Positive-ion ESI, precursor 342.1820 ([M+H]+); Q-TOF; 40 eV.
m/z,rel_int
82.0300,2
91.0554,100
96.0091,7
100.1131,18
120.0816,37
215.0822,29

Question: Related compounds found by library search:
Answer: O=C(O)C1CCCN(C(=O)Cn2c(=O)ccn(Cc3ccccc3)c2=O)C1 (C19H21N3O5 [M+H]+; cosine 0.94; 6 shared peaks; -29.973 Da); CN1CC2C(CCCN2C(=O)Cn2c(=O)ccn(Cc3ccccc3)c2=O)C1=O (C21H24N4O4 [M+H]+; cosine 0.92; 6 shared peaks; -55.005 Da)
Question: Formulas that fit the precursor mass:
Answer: C19H23N3O3 (+2.3 ppm), C13H25F2N3O5 (-4.4 ppm), C15H29ClFNO4 (-6.4 ppm), C17H22F3N3O (+9.5 ppm); 41 CHNOPSFCl formulas within 10 ppm
Question: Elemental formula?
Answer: C19H23N3O3
Question: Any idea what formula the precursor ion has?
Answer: C19H24N3O3+
Question: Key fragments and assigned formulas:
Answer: 215.0822 C12H11N2O2+, 120.0816 C8H10N+, 91.0554 C7H7+
Question: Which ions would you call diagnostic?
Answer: 91.0554 = benzyl/tropylium
Question: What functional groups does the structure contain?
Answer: amide; benzene ring; piperidine; pyrimidine
Question: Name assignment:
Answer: 1-benzyl-3-[2-(4-methylpiperidin-1-yl)-2-oxoethyl]-1,2,3,4-tetrahydropyrimidine-2,4-dione
Question: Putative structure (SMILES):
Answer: CC1CCN(C(=O)Cn2c(=O)ccn(Cc3ccccc3)c2=O)CC1
